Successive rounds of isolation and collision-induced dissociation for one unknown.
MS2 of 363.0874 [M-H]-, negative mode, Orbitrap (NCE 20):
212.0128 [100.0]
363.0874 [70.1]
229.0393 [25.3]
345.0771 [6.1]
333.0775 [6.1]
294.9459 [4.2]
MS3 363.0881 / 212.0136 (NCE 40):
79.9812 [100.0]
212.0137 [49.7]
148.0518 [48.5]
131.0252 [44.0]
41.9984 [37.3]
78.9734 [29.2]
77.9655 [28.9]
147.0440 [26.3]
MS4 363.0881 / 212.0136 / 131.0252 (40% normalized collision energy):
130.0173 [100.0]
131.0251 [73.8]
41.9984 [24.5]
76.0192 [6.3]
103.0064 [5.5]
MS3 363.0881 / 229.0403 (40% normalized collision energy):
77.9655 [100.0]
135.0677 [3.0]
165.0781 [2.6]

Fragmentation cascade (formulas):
C14H15N6O4S-, minus C7H9N3O gives C7H6N3O3S-, minus H3NO2S gives C7H3N2O-
C14H15N6O4S-, minus C7H6N2O gives C7H9N4O3S-
Formula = C14H16N6O4S
Name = 2-oxo-N-{[5-(oxolan-2-yl)-4H-1,2,4-triazol-3-yl]methyl}-2,3-dihydro-1H-1,3-benzodiazole-5-sulfonamide
Smiles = O=c1[nH]c2ccc(S(=O)(=O)NCc3nc(C4CCCO4)n[nH]3)cc2[nH]1
